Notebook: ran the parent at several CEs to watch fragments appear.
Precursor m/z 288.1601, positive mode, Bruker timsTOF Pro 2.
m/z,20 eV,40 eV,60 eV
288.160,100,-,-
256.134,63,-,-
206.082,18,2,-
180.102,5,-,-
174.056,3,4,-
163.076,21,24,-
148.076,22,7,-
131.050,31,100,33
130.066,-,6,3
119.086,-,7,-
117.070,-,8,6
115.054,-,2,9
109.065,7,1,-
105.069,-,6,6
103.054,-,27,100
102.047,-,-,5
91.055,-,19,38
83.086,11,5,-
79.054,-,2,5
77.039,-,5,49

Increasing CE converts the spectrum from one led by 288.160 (C17H22NO3+) to one led by 103.054 (C8H7+).
{"adduct": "[M+H]+", "fragments": "256.134 C16H18NO2+; 206.082 C11H12NO3+; 163.076 C10H11O2+; 148.076 C9H10NO+; 131.050 C9H7O+; 103.054 C8H7+; 91.055 C7H7+; 83.086 C6H11+", "formula": "C17H21NO3", "smiles": "COC(=O)c1ccc(CCNC(=O)CC2C=CCC2)cc1"}
